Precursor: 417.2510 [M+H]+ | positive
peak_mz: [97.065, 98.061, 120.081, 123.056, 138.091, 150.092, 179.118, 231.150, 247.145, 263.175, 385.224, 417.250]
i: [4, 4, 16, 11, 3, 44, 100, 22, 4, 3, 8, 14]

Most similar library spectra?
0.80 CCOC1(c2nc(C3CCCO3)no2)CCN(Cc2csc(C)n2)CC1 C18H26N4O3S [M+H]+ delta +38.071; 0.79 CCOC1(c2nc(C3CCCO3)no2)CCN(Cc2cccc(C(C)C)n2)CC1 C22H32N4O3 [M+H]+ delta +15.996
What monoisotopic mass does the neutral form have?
416.2424
Assigned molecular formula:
C22H32N4O4
Moieties:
methoxy; tertiary amine; pyridine; piperidine
Structural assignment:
COc1c(C)cnc(CN2CCC(OC)(c3nc(C4CCOCC4)no3)CC2)c1C
Which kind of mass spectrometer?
Bruker timsTOF Pro 2
Collision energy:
40 eV
CCS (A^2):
213.4
